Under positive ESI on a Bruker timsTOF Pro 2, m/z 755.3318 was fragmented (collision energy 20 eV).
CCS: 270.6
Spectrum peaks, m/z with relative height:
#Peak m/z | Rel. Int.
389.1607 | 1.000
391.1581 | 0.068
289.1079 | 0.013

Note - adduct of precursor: [2M+Na]+. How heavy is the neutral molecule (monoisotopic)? 366.1710. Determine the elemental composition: C19H27ClN2O3. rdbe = 7. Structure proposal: CC(C)(C)OC(=O)N1CCCC(C(=O)NCCc2ccc(Cl)cc2)C1.
